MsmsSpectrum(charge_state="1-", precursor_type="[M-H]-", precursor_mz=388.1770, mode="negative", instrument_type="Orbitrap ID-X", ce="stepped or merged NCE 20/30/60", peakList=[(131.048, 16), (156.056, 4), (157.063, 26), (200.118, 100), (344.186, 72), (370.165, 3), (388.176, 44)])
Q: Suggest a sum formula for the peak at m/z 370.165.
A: C22H20N5O-
Q: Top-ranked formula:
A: C22H23N5O2
Q: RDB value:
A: 14
Q: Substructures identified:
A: carboxylic acid; aniline nitrogen; benzene ring; piperidine; pyrimidine
Q: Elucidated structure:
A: c1(Nc2nccc(Nc3ccccc3C(=O)O)n2)ccc(N2CCCCC2)cc1
